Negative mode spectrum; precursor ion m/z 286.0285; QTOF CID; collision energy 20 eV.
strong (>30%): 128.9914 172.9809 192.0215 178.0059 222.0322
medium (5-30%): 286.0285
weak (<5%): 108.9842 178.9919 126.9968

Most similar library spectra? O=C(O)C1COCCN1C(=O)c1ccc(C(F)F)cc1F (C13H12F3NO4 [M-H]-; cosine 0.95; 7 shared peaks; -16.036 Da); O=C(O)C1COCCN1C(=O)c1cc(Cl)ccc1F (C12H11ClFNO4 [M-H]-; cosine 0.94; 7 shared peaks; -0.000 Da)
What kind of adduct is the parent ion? [M-H]-
Which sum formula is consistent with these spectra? C12H11ClFNO4
Identify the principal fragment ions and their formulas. 222.0322 C11H9ClNO2-, 192.0215 C10H7ClNO-, 178.0059 C9H5ClNO-, 128.9914 C6H3ClF-, 108.9842 C6H2Cl-
Which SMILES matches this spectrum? O=C(O)C1COCCN1C(=O)c1ccc(Cl)cc1F
